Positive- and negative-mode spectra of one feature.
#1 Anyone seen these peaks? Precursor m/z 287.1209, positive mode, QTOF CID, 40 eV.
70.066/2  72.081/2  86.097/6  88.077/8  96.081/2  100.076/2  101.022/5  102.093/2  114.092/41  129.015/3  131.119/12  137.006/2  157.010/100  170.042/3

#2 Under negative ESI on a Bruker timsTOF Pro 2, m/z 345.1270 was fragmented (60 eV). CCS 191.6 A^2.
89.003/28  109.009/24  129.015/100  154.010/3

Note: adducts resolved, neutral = 286.1136 from 287.1209 as [M+H]+; 286.1131 from 345.1270 as [M+CH3COO]-.
FORMULA	C13H16F2N2O3
FRAGMENTS	from the [M+H]+ precursor, 157.010 C7H3F2O2+, 129.015 C6H3F2O+, 88.077 C4H10NO+, 86.097 C5H12N+
NAME	3,6-difluoro-2-methoxy-N-[(morpholin-2-yl)methyl]benzamide
SMILES	COc1c(F)ccc(F)c1C(=O)NCC1CNCCO1
